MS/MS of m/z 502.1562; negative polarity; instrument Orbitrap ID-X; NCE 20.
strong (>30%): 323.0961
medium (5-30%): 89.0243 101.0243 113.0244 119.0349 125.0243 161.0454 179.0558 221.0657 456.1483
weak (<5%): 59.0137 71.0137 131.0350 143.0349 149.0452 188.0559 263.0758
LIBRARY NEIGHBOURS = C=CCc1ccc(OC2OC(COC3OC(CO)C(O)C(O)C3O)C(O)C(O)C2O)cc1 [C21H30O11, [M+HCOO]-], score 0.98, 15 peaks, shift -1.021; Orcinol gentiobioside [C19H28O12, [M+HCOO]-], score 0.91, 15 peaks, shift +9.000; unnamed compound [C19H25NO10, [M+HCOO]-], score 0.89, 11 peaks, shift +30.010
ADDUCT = [M+HCOO]-
CANDIDATE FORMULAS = C16H31F4NO5S2 (0.0 ppm), C20H27NO11 (-0.9 ppm), C18H26F3NO9 (+4.4 ppm); 115 CHNOPSFCl formulas within 5 ppm
FORMULA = C20H27NO11
FRAGMENTS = 179.0558 C6H11O6-, 119.0349 C4H7O4-, 89.0243 C3H5O3-
NP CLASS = Amino acids and Peptides / Amino acid glycosides
SMILES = N#CC(OC1OC(COC2OC(CO)C(O)C(O)C2O)C(O)C(O)C1O)c1ccccc1
MAIN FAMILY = Rosaceae
